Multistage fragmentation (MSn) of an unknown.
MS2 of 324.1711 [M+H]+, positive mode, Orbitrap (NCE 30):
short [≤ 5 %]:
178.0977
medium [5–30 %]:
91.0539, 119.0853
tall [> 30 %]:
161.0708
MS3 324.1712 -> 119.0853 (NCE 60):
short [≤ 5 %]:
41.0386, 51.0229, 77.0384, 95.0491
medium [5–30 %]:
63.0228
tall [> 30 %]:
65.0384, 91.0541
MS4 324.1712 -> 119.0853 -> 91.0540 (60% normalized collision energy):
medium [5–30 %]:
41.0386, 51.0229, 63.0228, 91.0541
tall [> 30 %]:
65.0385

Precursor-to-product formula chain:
C19H22N3O2+ -(C10H11N3O2)-> C9H11+ -(C2H4)-> C7H7+
FORMULA	C19H21N3O2
SMILES	O=C(NCc1cc(-c2ccco2)n(C)n1)C(CC)c1ccccc1
